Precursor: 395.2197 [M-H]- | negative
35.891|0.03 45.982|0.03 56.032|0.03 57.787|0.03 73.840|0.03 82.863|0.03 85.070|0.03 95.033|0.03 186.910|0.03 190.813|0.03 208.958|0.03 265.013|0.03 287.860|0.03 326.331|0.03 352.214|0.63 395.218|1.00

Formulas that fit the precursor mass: C21H28N6O2 (-1.0 ppm), C13H33ClN10S (-7.4 ppm), C14H30F2N8OS (+9.7 ppm); 55 CHNOPSFCl formulas within 10 ppm. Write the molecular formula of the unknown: C21H28N6O2. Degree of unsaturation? 11. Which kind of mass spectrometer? Bruker timsTOF Pro 2. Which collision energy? 40 eV. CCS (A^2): 210.5.
